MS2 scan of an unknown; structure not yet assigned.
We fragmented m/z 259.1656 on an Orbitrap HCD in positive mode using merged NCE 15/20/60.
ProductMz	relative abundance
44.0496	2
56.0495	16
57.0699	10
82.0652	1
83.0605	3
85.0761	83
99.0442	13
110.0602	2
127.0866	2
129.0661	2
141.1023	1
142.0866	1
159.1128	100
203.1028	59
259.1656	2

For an [M+H]+ ion, the uncharged species has mass 259.1656 - 1.0073 = 258.1583 Da.
Mass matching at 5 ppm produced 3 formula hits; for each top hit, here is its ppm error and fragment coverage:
C12H22N2O4 +1.4 ppm, 100%
C13H18N6 -3.8 ppm, 39%
C15H21F3 -4.7 ppm, 3%
m/z 159.1128 fits C12H22N2O4 (as C7H15N2O2+) and rules out C13H18N6.
Assigned: C12H22N2O4; ppm error +1.4; rings + double bonds 3.
Product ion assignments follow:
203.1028 C8H15N2O4+, loss of butene (C4H8)
159.1128 C7H15N2O2+, loss of C5H8O2 (Boc group as isobutene + CO2)
99.0442 C5H7O2+, loss of C7H16N2O2
85.0761 C4H9N2+, loss of C8H14O4
57.0699 C4H9+, loss of C8H14N2O4; butyl cation
56.0495 C3H6N+, loss of C9H17NO4
Fragment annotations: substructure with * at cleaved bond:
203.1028 *OC(=O)N1CCNCC1CC(=O)OC
159.1128 *N1CCNCC1CC(=O)OC
99.0442 *C(=O)OC(C)(C)C
85.0761 *C1CNCCN1*
The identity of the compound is COC(=O)CC1CNCCN1C(=O)OC(C)(C)C, formula C12H22N2O4.
